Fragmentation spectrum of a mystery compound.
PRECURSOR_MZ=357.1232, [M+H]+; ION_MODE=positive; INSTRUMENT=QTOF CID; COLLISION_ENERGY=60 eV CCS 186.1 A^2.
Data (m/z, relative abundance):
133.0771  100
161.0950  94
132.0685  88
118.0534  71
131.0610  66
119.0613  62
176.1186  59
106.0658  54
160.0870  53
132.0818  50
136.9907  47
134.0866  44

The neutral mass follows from [M+H]+ as 357.1232 - 1.0073 = 356.1159 Da.
Accurate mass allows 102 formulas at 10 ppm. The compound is C17H17ClN6O (+1.9 ppm, 12 rings plus double bonds).
Explained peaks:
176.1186 C10H14N3+, loss of C7H4ClN3O
160.0870 C9H10N3+, loss of C8H8ClN3O
132.0685 C8H8N2+, loss of C9H10ClN4O
131.0610 C8H7N2+, loss of C9H11ClN4O
118.0534 C7H6N2+, loss of C10H12ClN4O
Structural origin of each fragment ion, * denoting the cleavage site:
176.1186 *CCCC(*)c1ccc(N(C)C)nn1
160.0870 *CCC(*)c1ccc(N(C)C)nn1
Spectrum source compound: c1cc(C2CCCN2C(=O)c2ncc(C#N)cc2Cl)nnc1N(C)C, C17H17ClN6O.
